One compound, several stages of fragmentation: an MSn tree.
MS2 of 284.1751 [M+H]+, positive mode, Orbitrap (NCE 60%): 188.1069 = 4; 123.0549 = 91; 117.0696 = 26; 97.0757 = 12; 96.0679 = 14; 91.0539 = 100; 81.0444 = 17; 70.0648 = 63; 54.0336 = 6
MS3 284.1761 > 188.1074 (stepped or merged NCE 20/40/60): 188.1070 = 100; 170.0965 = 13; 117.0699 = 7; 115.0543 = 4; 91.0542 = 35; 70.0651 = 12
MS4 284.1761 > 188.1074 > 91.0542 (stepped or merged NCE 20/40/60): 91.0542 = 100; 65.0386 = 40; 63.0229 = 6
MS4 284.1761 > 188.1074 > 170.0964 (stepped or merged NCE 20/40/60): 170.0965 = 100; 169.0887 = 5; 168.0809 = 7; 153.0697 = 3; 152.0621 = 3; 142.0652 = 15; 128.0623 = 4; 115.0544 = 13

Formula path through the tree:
C17H22N3O+ -(C5H8N2)-> C12H14NO+ -(C5H7NO)-> C7H7+
C17H22N3O+ -(C5H8N2)-> C12H14NO+ -(H2O)-> C12H12N+
{"formula": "C17H21N3O", "smiles": "C(c1ccccc1)C1CCCN1C(=O)c1cc(C)nn1C"}
